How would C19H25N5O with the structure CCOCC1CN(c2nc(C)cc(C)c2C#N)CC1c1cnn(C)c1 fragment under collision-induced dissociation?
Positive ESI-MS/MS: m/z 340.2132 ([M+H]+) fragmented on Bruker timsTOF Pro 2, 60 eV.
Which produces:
# mz|height|label
77.039|0.206|
95.061|0.217|C5H7N2+
104.050|0.441|C7H6N+
131.061|0.739|C8H7N2+
133.077|0.259|C8H9N2+
147.080|0.152|
160.088|1.000|C9H10N3+
252.125|0.141|C14H14N5+
Ion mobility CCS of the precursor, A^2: 189.1
